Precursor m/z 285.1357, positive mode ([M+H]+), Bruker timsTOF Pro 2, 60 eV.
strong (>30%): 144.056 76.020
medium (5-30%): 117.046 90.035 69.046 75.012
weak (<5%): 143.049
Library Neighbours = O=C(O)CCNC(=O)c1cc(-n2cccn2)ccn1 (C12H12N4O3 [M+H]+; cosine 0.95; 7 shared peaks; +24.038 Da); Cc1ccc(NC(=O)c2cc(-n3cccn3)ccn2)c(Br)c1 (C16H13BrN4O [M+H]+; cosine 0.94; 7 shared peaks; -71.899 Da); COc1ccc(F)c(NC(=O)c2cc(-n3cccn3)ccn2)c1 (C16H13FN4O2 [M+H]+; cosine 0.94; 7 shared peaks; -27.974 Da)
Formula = C15H16N4O2
Smiles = O=C(c1cc(-n2cccn2)ccn1)N1CC(O)C2(CC2)C1
